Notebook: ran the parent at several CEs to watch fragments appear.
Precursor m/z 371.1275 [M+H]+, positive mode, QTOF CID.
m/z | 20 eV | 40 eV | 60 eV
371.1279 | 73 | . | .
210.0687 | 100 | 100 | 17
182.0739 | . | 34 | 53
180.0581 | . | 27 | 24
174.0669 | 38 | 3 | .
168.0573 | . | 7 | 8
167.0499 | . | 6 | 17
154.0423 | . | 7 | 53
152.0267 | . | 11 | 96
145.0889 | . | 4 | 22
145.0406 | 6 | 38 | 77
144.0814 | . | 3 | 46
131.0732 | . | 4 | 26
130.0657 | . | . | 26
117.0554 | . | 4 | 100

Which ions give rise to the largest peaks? 210.0687 C11H13ClNO+; 182.0739 C10H13ClN+; 180.0581 C10H11ClN+; 174.0669 C9H8N3O+; 154.0423 C8H9ClN+; 152.0267 C8H7ClN+; 145.0889 C10H11N+; 145.0406 C8H5N2O+. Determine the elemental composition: C19H19ClN4O2. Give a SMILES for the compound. O=C(NCc1cc(Cl)ccc1N1CCOCC1)c1cn2ccccc2n1.
